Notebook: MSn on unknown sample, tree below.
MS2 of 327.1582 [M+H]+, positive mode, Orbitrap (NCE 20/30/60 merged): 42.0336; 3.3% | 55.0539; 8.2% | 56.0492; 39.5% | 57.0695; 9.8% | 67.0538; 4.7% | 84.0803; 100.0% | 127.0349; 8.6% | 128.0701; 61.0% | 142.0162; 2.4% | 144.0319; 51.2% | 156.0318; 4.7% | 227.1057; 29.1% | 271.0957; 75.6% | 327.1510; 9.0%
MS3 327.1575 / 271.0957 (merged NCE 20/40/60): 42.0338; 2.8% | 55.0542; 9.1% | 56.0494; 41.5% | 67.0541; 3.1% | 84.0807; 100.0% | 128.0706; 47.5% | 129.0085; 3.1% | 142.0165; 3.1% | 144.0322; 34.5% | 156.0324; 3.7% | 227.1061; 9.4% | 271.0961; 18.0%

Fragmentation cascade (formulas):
C15H24ClN4O2+, minus C4H8 gives C11H16ClN4O2+
1. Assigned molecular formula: C15H23ClN4O2
2. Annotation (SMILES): CN(c1ncc(Cl)cn1)C1CCN(C(=O)OC(C)(C)C)CC1
